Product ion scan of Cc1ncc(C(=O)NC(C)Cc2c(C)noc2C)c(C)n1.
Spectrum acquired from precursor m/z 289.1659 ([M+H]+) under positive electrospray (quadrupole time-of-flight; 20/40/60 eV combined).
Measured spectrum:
high [30-100%] | 135.056 [C7H7N2O+]; 289.166 [C15H21N4O2+]
mid [5-30%] | 80.050 [C5H6N+]; 94.030 [C5H4NO+]; 96.082 [C6H10N+]; 107.061 [C6H7N2+]; 138.092 [C8H12NO+]
low [0-5%] | 81.058 [C5H7N+]
CCS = 164.8
